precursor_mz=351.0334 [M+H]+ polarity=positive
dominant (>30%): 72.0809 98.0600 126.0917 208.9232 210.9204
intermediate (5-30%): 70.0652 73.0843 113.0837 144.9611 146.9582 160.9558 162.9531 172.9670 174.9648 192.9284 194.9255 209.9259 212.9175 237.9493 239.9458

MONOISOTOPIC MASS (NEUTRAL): 350.0259
Write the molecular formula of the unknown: C13H16Cl2N2O3S
Key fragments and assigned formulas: 237.9493 C7H6Cl2NO2S+; 208.9232 C6H3Cl2O2S+; 126.0917 C7H12NO+; 98.0600 C5H8NO+; 72.0809 C4H10N+
Any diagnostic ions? 70.0652 = pyrrolinium (proline/pyrrolidine immonium)
Annotated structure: O=C(CCNS(=O)(=O)c1c(Cl)cccc1Cl)N1CCCC1
Instrument: Bruker timsTOF Pro 2
CE: 40 eV
CCS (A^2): 172.8
